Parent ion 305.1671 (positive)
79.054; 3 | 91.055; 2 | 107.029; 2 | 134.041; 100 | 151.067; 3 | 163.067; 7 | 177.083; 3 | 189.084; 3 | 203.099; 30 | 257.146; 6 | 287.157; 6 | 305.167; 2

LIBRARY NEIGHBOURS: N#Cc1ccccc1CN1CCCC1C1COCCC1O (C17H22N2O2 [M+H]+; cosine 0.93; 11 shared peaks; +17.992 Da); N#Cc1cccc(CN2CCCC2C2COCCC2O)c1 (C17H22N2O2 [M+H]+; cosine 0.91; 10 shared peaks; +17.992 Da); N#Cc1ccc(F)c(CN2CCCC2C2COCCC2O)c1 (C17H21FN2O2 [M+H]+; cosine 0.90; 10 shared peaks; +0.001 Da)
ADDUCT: [M+H]+
FORMULA: C17H21FN2O2
FRAGMENTS: 203.099 C12H12FN2+; 163.067 C9H8FN2+; 134.041 C8H5FN+
SMILES: c1c(F)ccc(CN2CCCC2C2COCCC2O)c1C#N
INSTRUMENT: Bruker timsTOF Pro 2
COLLISION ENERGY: 40 eV
